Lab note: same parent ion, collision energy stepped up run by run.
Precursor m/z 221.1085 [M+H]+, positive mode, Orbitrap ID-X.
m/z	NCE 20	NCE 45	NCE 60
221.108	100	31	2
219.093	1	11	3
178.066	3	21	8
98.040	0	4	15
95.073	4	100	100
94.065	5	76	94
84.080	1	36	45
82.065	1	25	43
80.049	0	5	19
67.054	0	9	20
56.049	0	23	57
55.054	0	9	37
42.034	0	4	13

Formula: C12H13FN2O
Smiles: Fc1ccc2c(C3CCNCC3)noc2c1
